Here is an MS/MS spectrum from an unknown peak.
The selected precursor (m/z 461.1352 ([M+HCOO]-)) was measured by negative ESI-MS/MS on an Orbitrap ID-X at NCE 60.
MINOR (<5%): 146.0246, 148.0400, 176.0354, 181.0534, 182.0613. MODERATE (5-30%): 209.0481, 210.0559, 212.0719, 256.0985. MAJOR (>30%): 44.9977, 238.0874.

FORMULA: C24H20N2O5
NAME: N-(1,3-BENZODIOXOL-5-YLMETHYL)-10-ETHYL-11-OXO-10,11-DIHYDRODIBENZO[B,F][1,4]OXAZEPINE-8-CARBOXAMIDE
SMILES: CCN1C(=O)c2ccccc2Oc2ccc(C(=O)NCc3ccc4c(c3)OCO4)cc21
